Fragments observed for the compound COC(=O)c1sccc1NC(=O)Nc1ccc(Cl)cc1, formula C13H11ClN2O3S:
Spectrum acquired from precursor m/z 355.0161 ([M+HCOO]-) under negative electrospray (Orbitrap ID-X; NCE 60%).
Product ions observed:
83.9912,11 / 95.9913,23 / 96.9992,31 / 98.0070,6 / 123.9864,6 / 126.0118,5 / 140.9892,38 / 156.0127,100
